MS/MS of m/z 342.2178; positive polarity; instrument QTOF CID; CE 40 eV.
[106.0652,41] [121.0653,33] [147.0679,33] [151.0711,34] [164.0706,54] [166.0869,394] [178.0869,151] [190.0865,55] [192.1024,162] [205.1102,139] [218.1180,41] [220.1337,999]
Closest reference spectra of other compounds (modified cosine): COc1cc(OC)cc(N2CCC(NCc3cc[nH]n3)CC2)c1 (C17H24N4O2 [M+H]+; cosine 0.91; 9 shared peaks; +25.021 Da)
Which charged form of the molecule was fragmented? [M+H]+
What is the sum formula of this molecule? C20H27N3O2
Report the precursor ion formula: C20H28N3O2+
What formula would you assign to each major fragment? 220.1337 C13H18NO2+; 218.1180 C13H16NO2+; 205.1102 C12H15NO2+; 192.1024 C11H14NO2+; 190.0865 C11H12NO2+; 178.0869 C10H12NO2+; 166.0869 C9H12NO2+; 164.0706 C9H10NO2+
Please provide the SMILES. COc1cc(OC)cc(N2CCC(NC(C)c3ccccn3)CC2)c1
